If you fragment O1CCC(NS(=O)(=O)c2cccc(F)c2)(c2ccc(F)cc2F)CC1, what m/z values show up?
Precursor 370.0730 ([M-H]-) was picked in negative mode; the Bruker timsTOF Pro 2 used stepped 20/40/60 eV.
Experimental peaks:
ProductMz = 93.0140 109.0452 113.0202 162.0724 226.0345 256.0444 370.0726
abundance = 151 330 111 31 414 109 999
ion = [C6H2F-] - [C6H3F2-] [C10H9FN-] [C10H9FNO2S-] [C11H11FNO3S-] [C17H15F3NO3S-]
CCS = 172.2
